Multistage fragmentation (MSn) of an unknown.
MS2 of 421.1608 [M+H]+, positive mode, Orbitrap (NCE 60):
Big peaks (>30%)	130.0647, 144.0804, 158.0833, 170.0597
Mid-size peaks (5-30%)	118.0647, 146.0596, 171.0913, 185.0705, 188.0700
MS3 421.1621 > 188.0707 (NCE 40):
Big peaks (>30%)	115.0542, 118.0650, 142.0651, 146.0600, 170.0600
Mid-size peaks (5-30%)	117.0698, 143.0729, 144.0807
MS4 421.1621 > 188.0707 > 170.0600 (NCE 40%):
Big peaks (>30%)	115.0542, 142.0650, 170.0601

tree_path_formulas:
C21H21N6O4+ -(C10H11N5O2)-> C11H10NO2+ -(H2O)-> C11H8NO+
Question: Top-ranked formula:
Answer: C21H20N6O4
Question: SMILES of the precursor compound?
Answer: Cn1nnc(-c2ccc(OCC(=O)NC(Cc3c[nH]c4ccccc34)C(=O)O)cc2)n1
